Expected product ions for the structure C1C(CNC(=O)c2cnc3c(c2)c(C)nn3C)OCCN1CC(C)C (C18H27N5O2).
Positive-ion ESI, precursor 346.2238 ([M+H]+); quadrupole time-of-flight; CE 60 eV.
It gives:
174.067 80
146.072 100
131.048 8
119.061 26
118.040 8
105.045 16
92.050 10
78.034 9
Ion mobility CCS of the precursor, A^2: 195.4
